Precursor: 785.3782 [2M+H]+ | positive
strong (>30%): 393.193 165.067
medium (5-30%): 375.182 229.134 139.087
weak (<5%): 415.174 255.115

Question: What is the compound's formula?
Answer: C22H24N4O3
Question: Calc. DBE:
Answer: 13
Question: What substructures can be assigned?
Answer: amide; benzene ring; pyridine; pyrazole
Question: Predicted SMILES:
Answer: CCn1ccc(=O)c(NC(=O)C2CCOC2c2cnn(Cc3ccccc3)c2)c1
Question: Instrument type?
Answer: Bruker timsTOF Pro 2
Question: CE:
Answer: 20/40/60 eV combined
Question: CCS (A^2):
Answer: 279.4
